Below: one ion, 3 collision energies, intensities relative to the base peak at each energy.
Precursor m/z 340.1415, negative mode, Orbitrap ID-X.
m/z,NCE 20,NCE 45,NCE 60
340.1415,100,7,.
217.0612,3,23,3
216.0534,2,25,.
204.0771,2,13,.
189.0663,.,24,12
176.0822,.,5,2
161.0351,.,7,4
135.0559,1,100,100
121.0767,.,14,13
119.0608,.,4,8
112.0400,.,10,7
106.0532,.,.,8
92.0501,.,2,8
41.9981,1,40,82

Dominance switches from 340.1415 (C17H18N5O3-) to 135.0559 (C7H7N2O-) across the collision energy range.
{"adduct": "[M-H]-", "fragments": "217.0612 C11H9N2O3-; 204.0771 C10H10N3O2-; 189.0663 C10H9N2O2-; 135.0559 C7H7N2O-; 121.0767 C7H9N2-; 112.0400 C5H6NO2-; 41.9981 CNO-", "formula": "C17H19N5O3", "smiles": "CN1C(=O)CC(C(=O)Nc2cccc(C(N)=O)c2)C1c1ccnn1C"}
